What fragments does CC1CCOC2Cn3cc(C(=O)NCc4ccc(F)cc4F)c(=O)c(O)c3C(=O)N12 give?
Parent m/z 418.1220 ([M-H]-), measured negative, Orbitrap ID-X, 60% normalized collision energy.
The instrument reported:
strong (>30%): 177.0300 [C8H5N2O3-] 176.0222 [C8H4N2O3-]
medium (5-30%): 110.0243 [C5H4NO2-] 41.9981 [CNO-] 149.0351 [C7H5N2O2-] 148.0273 [C7H4N2O2-] 136.0034 [C6H2NO3-] 277.0427 [C13H7F2N2O3-]
